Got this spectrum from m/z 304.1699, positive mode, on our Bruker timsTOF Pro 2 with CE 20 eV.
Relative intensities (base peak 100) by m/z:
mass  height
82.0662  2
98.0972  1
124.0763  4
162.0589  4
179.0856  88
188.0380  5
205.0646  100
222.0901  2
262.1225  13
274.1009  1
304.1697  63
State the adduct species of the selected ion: [M+H]+. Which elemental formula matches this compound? C13H25N3O3S. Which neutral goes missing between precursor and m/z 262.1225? C3H6. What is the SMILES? C=CCC(CC)NC(=O)N1CCC(CS(N)(=O)=O)CC1.
